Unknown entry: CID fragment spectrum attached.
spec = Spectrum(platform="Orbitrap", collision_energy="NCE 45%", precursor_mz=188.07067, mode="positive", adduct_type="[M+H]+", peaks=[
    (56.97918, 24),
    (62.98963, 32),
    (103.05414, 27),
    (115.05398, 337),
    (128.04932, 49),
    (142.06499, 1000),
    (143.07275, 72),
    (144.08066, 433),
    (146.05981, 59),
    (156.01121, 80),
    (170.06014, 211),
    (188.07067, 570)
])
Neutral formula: C11H9NO2
SMILES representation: c1cccc2cc(C(=O)O)c(C)nc12
